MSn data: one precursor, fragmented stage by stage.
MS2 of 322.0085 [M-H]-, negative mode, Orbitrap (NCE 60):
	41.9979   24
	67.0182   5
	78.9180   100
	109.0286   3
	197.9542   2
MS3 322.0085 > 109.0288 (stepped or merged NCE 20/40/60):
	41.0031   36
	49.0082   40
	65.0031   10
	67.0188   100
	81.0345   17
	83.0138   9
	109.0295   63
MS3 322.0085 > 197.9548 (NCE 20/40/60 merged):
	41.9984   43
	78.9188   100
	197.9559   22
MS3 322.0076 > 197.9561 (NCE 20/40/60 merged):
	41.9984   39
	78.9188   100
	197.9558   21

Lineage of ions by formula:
C14H13BrNO3- -(C8H8BrNO)-> C6H5O2-
C14H13BrNO3- -(C7H8O2)-> C7H5BrNO-
C14H13BrNO3- -(C7H8O2)-> C7H5BrNO-
{"formula": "C14H14BrNO3", "smiles": "c1cc(C(O)CCNC(=O)c2cccc(Br)c2)co1"}
